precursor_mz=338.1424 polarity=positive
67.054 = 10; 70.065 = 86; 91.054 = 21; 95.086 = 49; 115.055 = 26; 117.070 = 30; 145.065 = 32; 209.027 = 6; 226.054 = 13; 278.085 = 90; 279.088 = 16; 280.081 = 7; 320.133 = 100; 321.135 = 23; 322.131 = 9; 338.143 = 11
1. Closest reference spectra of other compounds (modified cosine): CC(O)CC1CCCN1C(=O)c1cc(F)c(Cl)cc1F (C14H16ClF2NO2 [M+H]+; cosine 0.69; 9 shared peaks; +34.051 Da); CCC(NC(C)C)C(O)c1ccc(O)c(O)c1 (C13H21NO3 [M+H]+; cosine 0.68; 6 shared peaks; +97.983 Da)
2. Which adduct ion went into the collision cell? [M+H]+
3. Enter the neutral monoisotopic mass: 337.1348
4. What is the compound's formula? C17H23NO4S
5. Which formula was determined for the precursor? C17H24NO4S+
6. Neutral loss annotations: H2O (water) to 320.133
7. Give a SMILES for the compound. Cc1ccc2c(c1)CC(C(=O)N1CCCC1CC(C)O)S2(=O)=O
8. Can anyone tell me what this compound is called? 2-[2-(2-hydroxypropyl)pyrrolidine-1-carbonyl]-5-methyl-2,3-dihydro-1lambda6-benzothiophene-1,1-dione
9. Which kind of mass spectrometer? Bruker timsTOF Pro 2
10. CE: 20/40/60 eV combined
11. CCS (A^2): 177.0
